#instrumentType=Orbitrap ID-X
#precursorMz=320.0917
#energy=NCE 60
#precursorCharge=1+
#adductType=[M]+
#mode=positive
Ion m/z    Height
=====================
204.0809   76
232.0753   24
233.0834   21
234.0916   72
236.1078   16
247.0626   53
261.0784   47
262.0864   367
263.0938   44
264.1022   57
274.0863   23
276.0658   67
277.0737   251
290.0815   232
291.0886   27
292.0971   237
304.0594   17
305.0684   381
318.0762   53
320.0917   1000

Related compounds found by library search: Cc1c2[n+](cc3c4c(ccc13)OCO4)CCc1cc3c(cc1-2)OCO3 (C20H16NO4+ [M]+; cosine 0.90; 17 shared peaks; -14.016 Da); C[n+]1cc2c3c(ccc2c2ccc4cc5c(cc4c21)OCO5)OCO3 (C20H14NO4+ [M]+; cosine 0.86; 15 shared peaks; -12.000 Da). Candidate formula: C19H14NO4+. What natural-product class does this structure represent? Alkaloids > Tyrosine alkaloids > Protoberberine alkaloids. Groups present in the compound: benzene ring; pyridine. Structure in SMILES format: c12cc3c(cc1-c1cc4cc5c(cc4c[n+]1CC2)OCO5)OCO3. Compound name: Pseudocoptisine. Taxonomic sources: Thalictrum przewalskii.
